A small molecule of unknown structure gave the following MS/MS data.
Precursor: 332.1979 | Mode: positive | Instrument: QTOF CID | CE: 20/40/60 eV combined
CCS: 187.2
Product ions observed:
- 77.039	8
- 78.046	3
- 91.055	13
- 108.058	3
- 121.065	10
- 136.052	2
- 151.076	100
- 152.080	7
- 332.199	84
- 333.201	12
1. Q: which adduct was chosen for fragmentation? [M+H]+
2. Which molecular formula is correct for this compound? C18H25N3O3
3. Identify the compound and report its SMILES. C1CCCC(Cc2nnc(NCc3cc(OC)cc(OC)c3)o2)C1
